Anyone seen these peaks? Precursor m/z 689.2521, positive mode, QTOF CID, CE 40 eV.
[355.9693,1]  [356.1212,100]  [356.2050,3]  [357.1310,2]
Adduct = [2M+Na]+
Formula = C17H20FN3OS
Rdbe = 9
